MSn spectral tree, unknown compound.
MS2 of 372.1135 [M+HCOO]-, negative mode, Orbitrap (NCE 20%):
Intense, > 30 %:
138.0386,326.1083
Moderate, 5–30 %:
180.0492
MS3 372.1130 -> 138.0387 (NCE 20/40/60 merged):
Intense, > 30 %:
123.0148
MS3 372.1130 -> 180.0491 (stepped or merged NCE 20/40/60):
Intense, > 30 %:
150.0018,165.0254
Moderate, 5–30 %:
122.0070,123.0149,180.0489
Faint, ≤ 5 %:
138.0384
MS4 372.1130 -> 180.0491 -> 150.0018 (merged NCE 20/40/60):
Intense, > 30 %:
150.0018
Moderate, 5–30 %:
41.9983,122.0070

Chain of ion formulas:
C17H18N5O3S- -(C10H10N4O3)-> C7H8NS-
C17H18N5O3S- -(C8H8N4O2)-> C9H10NOS- -(C2H6)-> C7H4NOS-
Suggest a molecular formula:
C16H17N5OS
So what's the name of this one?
3-({IMIDAZO[1,2-A]PYRAZIN-3-YL}AMINO)-N-[4-(METHYLSULFANYL)PHENYL]PROPANAMIDE
Canonical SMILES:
CSc1ccc(NC(=O)CCNc2cnc3cnccn23)cc1
